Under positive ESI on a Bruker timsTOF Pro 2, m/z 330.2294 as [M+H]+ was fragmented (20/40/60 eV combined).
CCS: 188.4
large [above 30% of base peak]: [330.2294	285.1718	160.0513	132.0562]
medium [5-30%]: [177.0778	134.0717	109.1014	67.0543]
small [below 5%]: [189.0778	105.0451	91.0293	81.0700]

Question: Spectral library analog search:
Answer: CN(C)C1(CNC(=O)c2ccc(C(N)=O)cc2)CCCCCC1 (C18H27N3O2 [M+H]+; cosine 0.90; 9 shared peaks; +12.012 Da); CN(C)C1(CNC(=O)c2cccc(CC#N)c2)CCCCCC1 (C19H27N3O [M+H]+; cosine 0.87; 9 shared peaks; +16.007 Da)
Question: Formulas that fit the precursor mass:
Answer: C18H27N5O (+1.7 ppm), C12H29F2N5O3 (-5.2 ppm), C13H27F4N5 (+5.7 ppm); 11 CHNOPSFCl formulas within 10 ppm
Question: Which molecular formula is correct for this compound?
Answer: C18H27N5O
Question: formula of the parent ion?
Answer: C18H28N5O+
Question: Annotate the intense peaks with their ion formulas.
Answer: 285.1718 C16H21N4O+; 160.0513 C8H6N3O+; 132.0562 C7H6N3+
Question: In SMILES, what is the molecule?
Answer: CN(C)C(CNC(=O)c1cnc2c(c1)ncn2C)C1CCCCC1
Question: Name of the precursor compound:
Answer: N-[2-cyclohexyl-2-(dimethylamino)ethyl]-3-methyl-3H-imidazo[4,5-b]pyridine-6-carboxamide
